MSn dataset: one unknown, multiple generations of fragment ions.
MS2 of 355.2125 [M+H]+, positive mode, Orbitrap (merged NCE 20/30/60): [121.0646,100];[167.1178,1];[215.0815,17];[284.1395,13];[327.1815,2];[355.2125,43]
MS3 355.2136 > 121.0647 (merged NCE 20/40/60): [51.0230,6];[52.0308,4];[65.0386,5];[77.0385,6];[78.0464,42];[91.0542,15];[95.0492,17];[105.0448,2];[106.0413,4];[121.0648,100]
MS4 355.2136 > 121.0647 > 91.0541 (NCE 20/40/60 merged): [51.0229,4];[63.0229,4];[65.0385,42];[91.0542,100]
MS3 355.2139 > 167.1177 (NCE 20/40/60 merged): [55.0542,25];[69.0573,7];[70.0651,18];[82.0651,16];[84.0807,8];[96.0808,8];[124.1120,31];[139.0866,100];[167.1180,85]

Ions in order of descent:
C20H27N4O2+ -(C12H18N4O)-> C8H9O+ -(CH2O)-> C7H7+
C20H27N4O2+ -(C11H12N2O)-> C9H15N2O+
Formula: C20H26N4O2
Smiles: c1cc(OC)ccc1Cn1cc(C(=O)N2CCC(N3CCCC3)C2)cn1
